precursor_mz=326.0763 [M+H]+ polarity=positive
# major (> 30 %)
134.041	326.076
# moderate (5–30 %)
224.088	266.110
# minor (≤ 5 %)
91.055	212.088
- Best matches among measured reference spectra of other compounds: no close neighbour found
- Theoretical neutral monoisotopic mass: 325.0685
- Suggest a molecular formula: C17H12FN3OS
- Main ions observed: 134.041 C8H5FN+
- Structure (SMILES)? c1ccc(Cc2nnc(SCc3cc(C#N)ccc3F)o2)cc1
- MS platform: Bruker timsTOF Pro 2
- Collision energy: 20 eV
- Collision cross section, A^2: 176.9
